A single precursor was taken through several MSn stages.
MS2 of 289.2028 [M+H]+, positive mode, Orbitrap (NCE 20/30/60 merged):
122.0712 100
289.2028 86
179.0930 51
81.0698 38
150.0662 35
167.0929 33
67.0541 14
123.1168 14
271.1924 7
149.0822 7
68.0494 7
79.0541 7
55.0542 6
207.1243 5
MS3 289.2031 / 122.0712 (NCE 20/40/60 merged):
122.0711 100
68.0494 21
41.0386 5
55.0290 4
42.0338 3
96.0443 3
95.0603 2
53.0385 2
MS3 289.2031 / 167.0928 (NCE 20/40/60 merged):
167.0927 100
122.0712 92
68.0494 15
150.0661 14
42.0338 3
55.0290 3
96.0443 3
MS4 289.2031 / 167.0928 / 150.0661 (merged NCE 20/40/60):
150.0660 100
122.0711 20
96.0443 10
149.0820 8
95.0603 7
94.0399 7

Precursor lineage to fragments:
C16H25N4O+, minus C10H17NO gives C6H8N3+
C16H25N4O+, minus C9H14 gives C7H11N4O+, minus H3N gives C7H8N3O+
{"formula": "C16H24N4O", "smiles": "O=C(NC1CC1C1CCCCC1)C1CCCn2ncnc21"}
